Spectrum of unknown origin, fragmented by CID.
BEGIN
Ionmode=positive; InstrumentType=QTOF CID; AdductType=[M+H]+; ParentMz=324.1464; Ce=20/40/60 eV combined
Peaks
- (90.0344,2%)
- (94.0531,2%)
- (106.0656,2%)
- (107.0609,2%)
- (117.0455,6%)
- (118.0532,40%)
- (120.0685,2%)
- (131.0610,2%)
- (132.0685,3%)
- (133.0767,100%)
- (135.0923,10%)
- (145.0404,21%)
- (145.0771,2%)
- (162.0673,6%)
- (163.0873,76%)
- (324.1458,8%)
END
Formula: C17H17N5O2
Smiles: n1[nH]c2ccccc2c1C(=O)NC1(c2ncccn2)CCOCC1
